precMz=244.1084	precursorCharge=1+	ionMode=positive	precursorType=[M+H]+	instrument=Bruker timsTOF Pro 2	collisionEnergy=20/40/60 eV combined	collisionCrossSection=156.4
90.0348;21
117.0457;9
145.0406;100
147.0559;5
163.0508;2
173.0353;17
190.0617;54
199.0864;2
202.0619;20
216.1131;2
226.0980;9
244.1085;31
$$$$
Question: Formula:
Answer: C13H13N3O2
Question: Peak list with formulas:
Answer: 202.0619 C10H8N3O2+, 190.0617 C9H8N3O2+, 173.0353 C9H5N2O2+, 145.0406 C8H5N2O+, 117.0457 C7H5N2+
Question: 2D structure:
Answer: c1cccc2nc(C(=O)NCC3CC3)[nH]c(=O)c12
